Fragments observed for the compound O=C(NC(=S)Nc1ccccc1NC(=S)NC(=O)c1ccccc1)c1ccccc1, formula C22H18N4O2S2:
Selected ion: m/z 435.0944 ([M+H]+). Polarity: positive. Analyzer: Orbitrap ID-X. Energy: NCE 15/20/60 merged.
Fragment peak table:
#1 435.0932;7.9
#2 314.0415;21.8
#3 297.0804;7.0
#4 238.0974;7.6
#5 151.0323;100.0
#6 122.0599;11.8
#7 105.0333;70.0
#8 95.0488;8.8
